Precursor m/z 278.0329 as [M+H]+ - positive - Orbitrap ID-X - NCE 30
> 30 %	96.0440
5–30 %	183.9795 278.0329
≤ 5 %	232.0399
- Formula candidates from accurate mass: C12H8ClN3O3 (+0.7 ppm), C7H11ClF3N3OS (-2.6 ppm), C8H12ClF3NO2P (+3.6 ppm); 21 CHNOPSFCl formulas within 5 ppm
- Which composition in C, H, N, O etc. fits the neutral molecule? C12H8ClN3O3
- Label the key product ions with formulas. 232.0399 C12H9ClN2O+; 183.9795 C7H3ClNO3+; 96.0440 C5H6NO+
- SMILES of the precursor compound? O=C(Nc1ccncc1)c1cc([N+](=O)[O-])ccc1Cl
